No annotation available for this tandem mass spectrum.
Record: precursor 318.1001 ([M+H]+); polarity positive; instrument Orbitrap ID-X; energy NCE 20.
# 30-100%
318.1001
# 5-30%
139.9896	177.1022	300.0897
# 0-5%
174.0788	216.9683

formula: C16H16ClN3O2
smiles: O=C(Nc1ccccc1N1CCOCC1)c1cccnc1Cl
